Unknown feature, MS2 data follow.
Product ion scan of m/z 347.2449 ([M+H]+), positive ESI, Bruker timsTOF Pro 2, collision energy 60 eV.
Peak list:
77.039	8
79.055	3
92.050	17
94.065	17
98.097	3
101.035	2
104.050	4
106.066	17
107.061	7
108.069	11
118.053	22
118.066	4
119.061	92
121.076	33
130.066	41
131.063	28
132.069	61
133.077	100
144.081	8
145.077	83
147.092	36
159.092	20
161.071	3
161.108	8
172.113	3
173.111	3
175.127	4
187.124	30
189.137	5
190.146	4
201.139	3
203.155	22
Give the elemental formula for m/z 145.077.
C9H9N2+
Q: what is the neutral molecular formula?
C19H30N4O2
What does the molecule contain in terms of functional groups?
amide; aniline nitrogen; urea; benzene ring
SMILES:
CC(C)CNC(=O)NC(=O)CNc1ccccc1N1CCCCCC1
